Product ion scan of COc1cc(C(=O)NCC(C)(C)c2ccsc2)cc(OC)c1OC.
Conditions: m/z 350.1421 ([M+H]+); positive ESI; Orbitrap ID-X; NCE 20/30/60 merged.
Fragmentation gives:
79.0541/0.042
81.0334/0.024
81.0698/0.023
95.0491/0.023
96.0569/0.024
97.0106/0.065
109.0648/0.035
122.0363/0.028
124.0519/0.046
139.0754/0.082
152.0469/0.117
154.0625/0.040
167.0705/0.048
185.0810/0.023
195.0652/1.000
350.1423/0.084
